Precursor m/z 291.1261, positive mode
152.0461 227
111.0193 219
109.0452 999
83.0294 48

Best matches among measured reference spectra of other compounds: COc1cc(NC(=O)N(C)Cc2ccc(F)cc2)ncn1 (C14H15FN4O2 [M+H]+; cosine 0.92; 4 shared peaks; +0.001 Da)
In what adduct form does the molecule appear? [M+H]+
What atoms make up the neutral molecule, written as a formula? C14H15FN4O2
Molecular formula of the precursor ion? C14H16FN4O2+
For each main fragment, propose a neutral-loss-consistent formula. 152.0461 C6H6N3O2+; 109.0452 C7H6F+
What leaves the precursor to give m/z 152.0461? C8H10FN
Inferred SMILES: COc1cc(NC(=O)N(C)Cc2cccc(F)c2)ncn1
MS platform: Bruker timsTOF Pro 2
CE: 40 eV
CCS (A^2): 164.2
